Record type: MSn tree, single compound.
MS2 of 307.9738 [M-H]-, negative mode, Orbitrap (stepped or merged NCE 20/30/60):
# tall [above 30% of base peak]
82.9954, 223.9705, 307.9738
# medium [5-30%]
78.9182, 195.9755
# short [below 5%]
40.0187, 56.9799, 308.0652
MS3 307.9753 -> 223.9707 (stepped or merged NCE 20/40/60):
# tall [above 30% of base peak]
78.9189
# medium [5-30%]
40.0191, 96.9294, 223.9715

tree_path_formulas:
C13H11BrNOS- -(C4H4S)-> C9H7BrNO-
FORMULA	C13H12BrNOS
SMILES	CC(NC(=O)c1cccs1)c1ccc(Br)cc1
NAME	N-[1-(4-bromophenyl)ethyl]thiophene-2-carboxamide
